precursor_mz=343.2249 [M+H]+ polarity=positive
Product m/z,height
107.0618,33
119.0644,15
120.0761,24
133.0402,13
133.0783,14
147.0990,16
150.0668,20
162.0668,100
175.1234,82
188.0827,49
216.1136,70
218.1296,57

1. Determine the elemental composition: C18H26N6O
2. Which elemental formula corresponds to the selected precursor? C18H27N6O+
3. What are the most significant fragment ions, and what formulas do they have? 216.1136 C12H14N3O+; 175.1234 C11H15N2+; 162.0668 C8H8N3O+
4. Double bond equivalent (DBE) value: 9
5. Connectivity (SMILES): Cn1cc(CCNC(=O)NCc2ccc(N3CCCCC3)nc2)cn1
6. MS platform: Bruker timsTOF Pro 2
7. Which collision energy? 60 eV
8. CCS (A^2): 178.6
